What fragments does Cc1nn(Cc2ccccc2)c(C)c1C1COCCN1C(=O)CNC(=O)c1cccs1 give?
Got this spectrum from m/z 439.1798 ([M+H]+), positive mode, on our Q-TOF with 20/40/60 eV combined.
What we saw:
(86.060,47) (91.054,83) (110.990,100) (140.017,9) (168.012,5) (187.123,24) (193.043,14) (211.054,32) (229.134,24) (272.176,13) (439.181,97)
